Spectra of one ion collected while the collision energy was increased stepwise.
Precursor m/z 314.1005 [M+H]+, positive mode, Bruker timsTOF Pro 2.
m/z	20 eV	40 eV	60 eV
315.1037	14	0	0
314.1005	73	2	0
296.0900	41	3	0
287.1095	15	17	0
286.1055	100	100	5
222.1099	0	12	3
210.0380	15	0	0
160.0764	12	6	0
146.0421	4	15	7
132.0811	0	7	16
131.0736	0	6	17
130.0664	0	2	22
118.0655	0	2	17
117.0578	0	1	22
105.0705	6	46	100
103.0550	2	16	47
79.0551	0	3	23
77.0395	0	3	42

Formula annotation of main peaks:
296.0900 C15H13F3NO2+, 286.1055 C14H15F3NO2+, 210.0380 C7H7F3NO3+, 132.0811 C9H10N+, 118.0655 C8H8N+, 117.0578 C8H7N+
What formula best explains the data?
C15H14F3NO3
In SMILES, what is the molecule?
O=C(C1Cc2ccccc21)N1CCC(C(=O)O)(C(F)(F)F)C1
